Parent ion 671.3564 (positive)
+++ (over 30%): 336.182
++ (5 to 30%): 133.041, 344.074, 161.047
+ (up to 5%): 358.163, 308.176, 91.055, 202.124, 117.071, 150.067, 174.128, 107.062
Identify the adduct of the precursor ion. [2M+H]+. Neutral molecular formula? C19H21N5O. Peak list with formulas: 336.182 C19H22N5O+, 161.047 C7H5N4O+, 91.055 C7H7+. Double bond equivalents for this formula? 12. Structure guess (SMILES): Cn1nnc2cc(C(=O)N3CCCC3CCc3ccccc3)cnc21. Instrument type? Bruker timsTOF Pro 2. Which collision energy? stepped 20/40/60 eV. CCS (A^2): 251.2.
